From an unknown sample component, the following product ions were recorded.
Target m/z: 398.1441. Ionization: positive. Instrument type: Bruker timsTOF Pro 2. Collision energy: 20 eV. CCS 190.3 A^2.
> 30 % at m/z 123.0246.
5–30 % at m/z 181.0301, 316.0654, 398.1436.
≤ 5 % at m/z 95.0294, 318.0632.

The [M+H]+ assignment implies a neutral mass of 398.1441 - 1.0073 = 397.1368 Da.
formula_candidates=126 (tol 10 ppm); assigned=C19H24FNO5S; error=+2.3 ppm; rdbe=8
Fragment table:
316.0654 C13H15FNO5S+, loss of C6H10
181.0301 C9H6FO3+, loss of C10H19NO2S
123.0246 C7H4FO+, loss of C12H21NO4S
This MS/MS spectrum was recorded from O=C(OCC(=O)N(C1CCCCC1)C1CCS(=O)(=O)C1)c1ccc(F)cc1, which has the formula C19H24FNO5S.
Note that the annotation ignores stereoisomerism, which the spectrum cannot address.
